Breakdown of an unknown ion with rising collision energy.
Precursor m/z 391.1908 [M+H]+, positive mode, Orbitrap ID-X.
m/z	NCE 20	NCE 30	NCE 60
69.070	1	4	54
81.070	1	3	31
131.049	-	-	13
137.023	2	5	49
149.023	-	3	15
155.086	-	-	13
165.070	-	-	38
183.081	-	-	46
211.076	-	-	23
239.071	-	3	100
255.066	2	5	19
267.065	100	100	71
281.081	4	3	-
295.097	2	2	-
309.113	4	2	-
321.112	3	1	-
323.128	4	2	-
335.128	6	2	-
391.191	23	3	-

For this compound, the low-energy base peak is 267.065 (C16H11O4+) and the high-energy base peak is 239.071 (C15H11O3+).
1. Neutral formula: C25H26O4
2. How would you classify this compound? Isoflavonoids / Isoflav-2-enes
3. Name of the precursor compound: Corylifol A
4. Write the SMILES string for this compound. CC(C)=CCCC(C)=CCc1cc(-c2coc3cc(O)ccc3c2=O)ccc1O
5. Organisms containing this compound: Cullen corylifolium
